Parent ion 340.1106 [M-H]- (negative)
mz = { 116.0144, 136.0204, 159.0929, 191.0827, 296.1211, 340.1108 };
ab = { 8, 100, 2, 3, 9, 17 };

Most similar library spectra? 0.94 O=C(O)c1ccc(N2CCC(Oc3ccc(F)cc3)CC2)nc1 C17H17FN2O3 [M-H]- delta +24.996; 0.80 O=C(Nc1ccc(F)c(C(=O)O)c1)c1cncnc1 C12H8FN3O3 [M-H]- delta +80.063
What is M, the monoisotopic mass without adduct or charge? 341.1176
Empirical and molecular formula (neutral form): C18H16FN3O3
SMILES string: O(c1ccc(C#N)cc1F)C1CCN(c2ccc(C(=O)O)cn2)CC1
Which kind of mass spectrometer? Bruker timsTOF Pro 2
Which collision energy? stepped 20/40/60 eV
Collision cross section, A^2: 196.5
